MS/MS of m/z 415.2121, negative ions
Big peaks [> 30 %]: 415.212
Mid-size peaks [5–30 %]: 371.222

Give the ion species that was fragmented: [M-H]-. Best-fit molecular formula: C24H32O6. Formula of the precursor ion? C24H31O6-. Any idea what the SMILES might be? CC12CCC(O)CC1CCC1C2C(=O)C(O)C2(C)C(c3ccc(=O)oc3)CCC12O. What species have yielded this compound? Bufo gargarizans, Bufo bufo. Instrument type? Orbitrap ID-X. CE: NCE 20.
